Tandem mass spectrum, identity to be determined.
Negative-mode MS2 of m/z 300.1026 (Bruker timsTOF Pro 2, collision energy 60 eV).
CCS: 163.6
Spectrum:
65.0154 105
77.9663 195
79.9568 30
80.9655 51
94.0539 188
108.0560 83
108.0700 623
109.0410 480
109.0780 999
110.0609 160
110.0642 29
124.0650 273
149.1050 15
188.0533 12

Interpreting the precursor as [M-H]- gives M = 300.1026 + 1.0073, i.e. 301.1099 Da.
Accurate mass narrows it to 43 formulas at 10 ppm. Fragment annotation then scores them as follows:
C12H19N3O4S +0.8 ppm, 100%
C11H17FN5O2P -1.7 ppm, 98%
C12H17ClFN5O -2.3 ppm, 96%
C10H24NO5PS -4.7 ppm, 97%
C8H18F2N5O3P -5.5 ppm, 98%
m/z 79.9568: O3S- (C12H19N3O4S); unassigned (C11H17FN5O2P).
Fragment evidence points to C12H19N3O4S; deviation +0.8 ppm, 5 rings plus double bonds.
Peak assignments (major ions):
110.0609 C6H8NO-, loss of C6H10N2O3S
109.0780 C6H9N2-, loss of C6H9NO4S
108.0700 C6H8N2-, loss of C6H10NO4S
94.0539 C5H6N2-, loss of C7H12NO4S
77.9663 NO2S-, loss of C12H18N2O2
Portions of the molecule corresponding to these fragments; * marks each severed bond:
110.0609 *C(=O)C1CCCN(*)C1
109.0780 *c1c[nH]c(C(C)C)n1
108.0700 *c1c[nH]c(C(C)C)n1
In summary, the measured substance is n1c(S(=O)(=O)N2CCCC(C(=O)O)C2)c[nH]c1C(C)C, of composition C12H19N3O4S.
